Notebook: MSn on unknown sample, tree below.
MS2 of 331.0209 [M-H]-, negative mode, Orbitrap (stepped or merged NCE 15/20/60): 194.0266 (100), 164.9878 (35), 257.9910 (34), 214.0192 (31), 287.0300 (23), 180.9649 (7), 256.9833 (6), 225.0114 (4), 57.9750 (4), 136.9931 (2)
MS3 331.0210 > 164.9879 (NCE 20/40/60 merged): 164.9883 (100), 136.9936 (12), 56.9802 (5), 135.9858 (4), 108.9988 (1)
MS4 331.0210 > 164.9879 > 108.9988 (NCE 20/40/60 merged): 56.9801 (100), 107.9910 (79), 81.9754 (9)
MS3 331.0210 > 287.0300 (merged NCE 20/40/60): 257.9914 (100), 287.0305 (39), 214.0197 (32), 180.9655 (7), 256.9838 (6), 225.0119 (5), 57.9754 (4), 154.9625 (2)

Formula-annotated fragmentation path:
C15H11N2O3S2- -(CO2)-> C14H11N2OS2-
Question: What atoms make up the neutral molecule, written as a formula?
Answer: C15H12N2O3S2
Question: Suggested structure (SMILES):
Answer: CCOc1ccc2nc(Sc3ncccc3C(=O)O)sc2c1
